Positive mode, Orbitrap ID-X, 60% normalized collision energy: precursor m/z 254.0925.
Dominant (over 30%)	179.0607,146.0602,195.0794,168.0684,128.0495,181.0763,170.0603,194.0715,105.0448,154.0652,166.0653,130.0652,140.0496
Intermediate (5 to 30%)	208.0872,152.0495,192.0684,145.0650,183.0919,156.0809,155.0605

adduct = [M+H]+
formula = C14H11N3O2
smiles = Cn1nc(C(=O)O)c2c(-c3ccccc3)ccnc21
